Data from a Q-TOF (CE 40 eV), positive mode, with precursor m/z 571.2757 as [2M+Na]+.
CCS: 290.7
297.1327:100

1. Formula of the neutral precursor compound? C14H18N4O2
2. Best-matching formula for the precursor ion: C28H36N8NaO4+
3. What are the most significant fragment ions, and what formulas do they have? 297.1327 C14H18N4NaO2+
